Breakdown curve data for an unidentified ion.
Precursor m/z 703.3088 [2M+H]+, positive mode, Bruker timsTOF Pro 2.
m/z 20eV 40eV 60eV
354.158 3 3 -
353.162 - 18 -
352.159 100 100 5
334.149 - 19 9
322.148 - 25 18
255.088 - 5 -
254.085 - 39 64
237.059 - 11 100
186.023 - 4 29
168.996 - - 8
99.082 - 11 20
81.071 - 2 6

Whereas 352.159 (C18H26NO4S+) is the most intense fragment under gentle conditions, 237.059 (C12H13O3S+) prevails under harsh ones.
FRAGMENTS: 352.159 C18H26NO4S+, 322.148 C17H24NO3S+, 254.085 C12H16NO3S+, 237.059 C12H13O3S+, 186.023 C7H8NO3S+, 99.082 C6H11O+
FORMULA: C18H25NO4S
SMILES: O=C(NCC1(CCO)CC1)c1ccc(S(=O)(=O)C2CCCC2)cc1
